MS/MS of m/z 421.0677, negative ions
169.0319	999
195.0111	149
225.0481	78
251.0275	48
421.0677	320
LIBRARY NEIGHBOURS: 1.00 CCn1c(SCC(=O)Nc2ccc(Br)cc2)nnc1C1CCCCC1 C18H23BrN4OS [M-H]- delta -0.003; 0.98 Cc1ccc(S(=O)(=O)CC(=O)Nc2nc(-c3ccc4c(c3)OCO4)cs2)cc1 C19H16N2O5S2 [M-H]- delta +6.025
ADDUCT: [M-H]-
NEUTRAL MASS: 422.0759
CANDIDATE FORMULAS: C13H21ClF6O4S (-0.8 ppm), C23H19O4PS (+1.9 ppm), C22H18N2O3S2 (-2.2 ppm), C15H20F5O4PS (+2.3 ppm); 149 CHNOPSFCl formulas within 5 ppm
FORMULA: C22H18N2O3S2
RDBE: 15
SMILES: Cc1ccc(S(=O)(=O)CC(=O)Nc2nc(-c3ccc4ccccc4c3)cs2)cc1
INSTRUMENT: Orbitrap ID-X
COLLISION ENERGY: 20% (normalized)
